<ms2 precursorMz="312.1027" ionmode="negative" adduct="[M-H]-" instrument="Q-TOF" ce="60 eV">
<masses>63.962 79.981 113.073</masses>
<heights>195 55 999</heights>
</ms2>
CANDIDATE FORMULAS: C13H19N3O4S (+1.1 ppm), C16H16ClN5 (+1.8 ppm), C8H14F3N7O3 (-3.3 ppm), C14H20NO5P (+6.6 ppm); 47 CHNOPSFCl formulas within 10 ppm
FORMULA: C13H19N3O4S
SMILES: O=C1CCC(CNS(=O)(=O)N2CCCC2c2ccco2)N1
